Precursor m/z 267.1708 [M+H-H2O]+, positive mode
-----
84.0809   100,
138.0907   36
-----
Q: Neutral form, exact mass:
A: 284.1736
Q: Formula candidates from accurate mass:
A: C14H24N2O4 (+1.7 ppm), C15H20N6 (-3.0 ppm), C9H25ClN6O2 (+4.7 ppm), C8H25N6O3P (+5.3 ppm), C15H25FN2S (+6.5 ppm); 13 CHNOPSFCl formulas within 10 ppm
Q: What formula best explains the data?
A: C14H24N2O4
Q: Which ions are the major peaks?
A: 138.0907 C8H12NO+, 84.0809 C5H10N+
Q: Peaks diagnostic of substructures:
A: 84.0809 = tetrahydropyridinium (piperidine type)
Q: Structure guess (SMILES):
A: CC(C)(C)C(=O)NCCC(=O)N1CCCCC1C(=O)O
Q: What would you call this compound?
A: 1-[3-(2,2-dimethylpropanamido)propanoyl]piperidine-2-carboxylic acid
Q: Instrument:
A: Bruker timsTOF Pro 2
Q: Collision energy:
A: 40 eV
Q: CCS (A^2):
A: 158.8
